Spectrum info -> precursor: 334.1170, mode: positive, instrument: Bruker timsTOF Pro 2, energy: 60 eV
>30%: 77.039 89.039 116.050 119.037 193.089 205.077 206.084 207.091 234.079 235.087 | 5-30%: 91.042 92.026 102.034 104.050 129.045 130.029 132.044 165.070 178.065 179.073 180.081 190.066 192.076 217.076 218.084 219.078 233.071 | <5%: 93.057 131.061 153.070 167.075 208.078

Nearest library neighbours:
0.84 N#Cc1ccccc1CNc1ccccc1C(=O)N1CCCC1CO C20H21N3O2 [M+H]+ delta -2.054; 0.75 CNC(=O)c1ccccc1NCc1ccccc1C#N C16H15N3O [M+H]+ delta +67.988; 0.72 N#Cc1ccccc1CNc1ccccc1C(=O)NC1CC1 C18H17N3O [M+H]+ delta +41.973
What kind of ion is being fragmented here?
[M+H]+
What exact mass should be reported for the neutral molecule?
333.1089
Top-ranked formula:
C17H14F3N3O
Identify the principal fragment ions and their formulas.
235.087 C15H11N2O+; 234.079 C15H10N2O+; 206.084 C14H10N2+; 89.039 C7H5+; 77.039 C6H5+
Structure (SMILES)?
N#Cc1ccccc1CNc1ccccc1C(=O)NCC(F)(F)F
